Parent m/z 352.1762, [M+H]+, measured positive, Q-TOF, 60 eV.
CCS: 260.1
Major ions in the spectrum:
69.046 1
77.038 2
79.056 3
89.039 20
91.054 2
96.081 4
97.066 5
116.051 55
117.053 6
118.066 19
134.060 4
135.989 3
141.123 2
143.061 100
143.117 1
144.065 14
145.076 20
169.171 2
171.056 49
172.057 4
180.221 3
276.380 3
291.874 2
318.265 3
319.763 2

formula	C19H21N5O2
smiles	c1cc(-c2c[nH]cn2)ccc1C(=O)NC1CC(Cn2ccnc2)CC1O
